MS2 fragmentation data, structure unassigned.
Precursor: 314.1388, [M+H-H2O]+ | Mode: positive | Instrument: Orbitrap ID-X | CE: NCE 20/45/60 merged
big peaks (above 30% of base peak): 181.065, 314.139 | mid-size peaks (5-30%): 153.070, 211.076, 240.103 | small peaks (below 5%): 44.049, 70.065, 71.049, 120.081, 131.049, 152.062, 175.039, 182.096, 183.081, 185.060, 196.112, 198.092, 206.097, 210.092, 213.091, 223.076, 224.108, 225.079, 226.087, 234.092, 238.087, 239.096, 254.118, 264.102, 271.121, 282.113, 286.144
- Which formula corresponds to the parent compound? C18H21NO5
- Which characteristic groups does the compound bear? alcohol; methoxy; tertiary amine; benzene ring; pyrrolidine
- Top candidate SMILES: COC1C=CC23c4cc5c(cc4COC2(O)CN(C)C3C1)OCO5
- What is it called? Tazettine
- Typical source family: Amaryllidaceae
